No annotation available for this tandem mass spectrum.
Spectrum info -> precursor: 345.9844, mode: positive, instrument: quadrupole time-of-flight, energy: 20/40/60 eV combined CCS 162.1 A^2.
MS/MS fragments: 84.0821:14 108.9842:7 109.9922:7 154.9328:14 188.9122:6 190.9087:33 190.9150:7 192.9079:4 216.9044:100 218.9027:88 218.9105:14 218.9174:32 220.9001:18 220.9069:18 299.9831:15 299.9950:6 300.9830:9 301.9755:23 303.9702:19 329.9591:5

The [M+H]+ assignment implies a neutral mass of 345.9844 - 1.0073 = 344.9771 Da.
Allowing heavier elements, C13H13BrClNO3 fits at +1.1 ppm (RDBE 7).
The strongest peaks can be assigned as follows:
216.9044 C7H3BrClO+, loss of C6H11NO2
188.9122 C6H3BrCl+, loss of C7H11NO3
109.9922 C6H3Cl+, loss of C7H11BrNO3
108.9842 C6H2Cl+, loss of C7H12BrNO3
84.0821 C5H10N+, loss of C8H4BrClO3
Each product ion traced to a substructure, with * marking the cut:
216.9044 *C(=O)c1cc(Cl)ccc1Br
188.9122 *c1cc(Cl)ccc1Br
109.9922 *c1ccc(Cl)cc1*
108.9842 *c1ccc(Cl)cc1*
Result: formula C13H13BrClNO3, SMILES O=C(NC1(C(=O)O)CCCC1)c1cc(Cl)ccc1Br
